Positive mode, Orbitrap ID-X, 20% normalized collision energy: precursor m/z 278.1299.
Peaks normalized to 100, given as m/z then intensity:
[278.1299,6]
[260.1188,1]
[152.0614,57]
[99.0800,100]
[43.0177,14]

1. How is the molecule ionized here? [M+H]+
2. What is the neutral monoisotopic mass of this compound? 277.1227
3. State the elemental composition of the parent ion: C14H17FN3O2+
4. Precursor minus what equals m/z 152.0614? C7H10O2
5. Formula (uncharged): C14H16FN3O2
6. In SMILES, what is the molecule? CC1CC(C)C(C(=O)Nc2n[nH]c3cc(F)ccc23)O1
